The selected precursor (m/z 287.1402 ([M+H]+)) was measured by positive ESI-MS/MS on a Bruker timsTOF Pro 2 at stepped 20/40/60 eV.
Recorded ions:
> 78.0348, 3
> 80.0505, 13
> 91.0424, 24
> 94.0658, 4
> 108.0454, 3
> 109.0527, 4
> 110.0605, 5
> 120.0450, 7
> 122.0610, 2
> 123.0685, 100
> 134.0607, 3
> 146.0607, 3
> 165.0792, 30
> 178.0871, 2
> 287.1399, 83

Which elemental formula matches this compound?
C16H18N2O3
Detected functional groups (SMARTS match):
alcohol, methoxy, aniline nitrogen, benzene ring, pyridine
Any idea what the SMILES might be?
COc1cc(CN2CC(CO)Oc3ccccc32)ccn1
